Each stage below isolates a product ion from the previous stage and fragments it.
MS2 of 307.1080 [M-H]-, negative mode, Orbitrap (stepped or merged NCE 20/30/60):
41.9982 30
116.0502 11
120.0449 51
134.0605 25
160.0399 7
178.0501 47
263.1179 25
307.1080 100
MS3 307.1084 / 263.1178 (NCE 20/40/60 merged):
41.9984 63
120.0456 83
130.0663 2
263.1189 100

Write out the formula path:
C18H15N2O3-, minus CO2 gives C17H15N2O-
So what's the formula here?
C18H16N2O3
Any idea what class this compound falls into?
Benzenoids / Benzene and substituted derivatives
Library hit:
N-benzoyltryptophan
Structure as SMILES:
C(Cc1c[nH]c2ccccc12)(NC(=O)c1ccccc1)C(=O)O
